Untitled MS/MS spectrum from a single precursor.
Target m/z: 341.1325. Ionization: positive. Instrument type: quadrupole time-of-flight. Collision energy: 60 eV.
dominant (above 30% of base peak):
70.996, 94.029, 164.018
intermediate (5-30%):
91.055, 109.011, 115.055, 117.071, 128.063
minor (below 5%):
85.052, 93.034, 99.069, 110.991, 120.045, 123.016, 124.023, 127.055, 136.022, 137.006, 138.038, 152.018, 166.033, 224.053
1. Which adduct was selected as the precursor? [M+H]+
2. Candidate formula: C19H20N2O2S
3. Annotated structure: c1ccc(CC2CN(Cc3csc(-c4ccoc4)n3)CCO2)cc1
